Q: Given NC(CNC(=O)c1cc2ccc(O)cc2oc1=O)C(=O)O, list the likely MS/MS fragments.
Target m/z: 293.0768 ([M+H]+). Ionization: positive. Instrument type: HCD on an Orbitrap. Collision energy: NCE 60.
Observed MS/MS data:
88.0393 3
89.0386 3
105.0335 21
161.0235 6
173.0712 3
175.0393 20
188.0346 12
189.0187 13
201.0662 5
202.0503 6
207.0292 100
229.0613 13
